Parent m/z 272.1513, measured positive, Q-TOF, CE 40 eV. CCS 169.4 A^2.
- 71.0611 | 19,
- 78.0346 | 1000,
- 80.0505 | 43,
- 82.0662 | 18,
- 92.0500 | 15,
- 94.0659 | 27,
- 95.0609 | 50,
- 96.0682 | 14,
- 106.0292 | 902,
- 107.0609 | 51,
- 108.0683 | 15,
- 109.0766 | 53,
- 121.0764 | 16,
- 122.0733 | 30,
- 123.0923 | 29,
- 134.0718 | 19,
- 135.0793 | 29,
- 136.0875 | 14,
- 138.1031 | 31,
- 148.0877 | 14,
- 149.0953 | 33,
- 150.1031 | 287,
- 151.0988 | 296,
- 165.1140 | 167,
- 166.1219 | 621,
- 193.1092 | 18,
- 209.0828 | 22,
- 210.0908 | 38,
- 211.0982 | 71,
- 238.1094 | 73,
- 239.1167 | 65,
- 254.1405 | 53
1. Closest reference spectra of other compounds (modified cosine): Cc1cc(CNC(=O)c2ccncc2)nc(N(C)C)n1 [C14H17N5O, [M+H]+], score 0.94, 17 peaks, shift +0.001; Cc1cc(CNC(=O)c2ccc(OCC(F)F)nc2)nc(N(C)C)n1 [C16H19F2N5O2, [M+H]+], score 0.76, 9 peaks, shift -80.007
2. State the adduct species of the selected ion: [M+H]+
3. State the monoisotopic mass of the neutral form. 271.1433
4. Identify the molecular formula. C14H17N5O
5. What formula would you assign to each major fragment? 151.0988 C7H11N4+, 106.0292 C6H4NO+, 78.0346 C5H4N+
6. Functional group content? amide, pyridine, pyrimidine
7. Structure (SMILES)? Cc1cc(CNC(=O)c2cccnc2)nc(N(C)C)n1
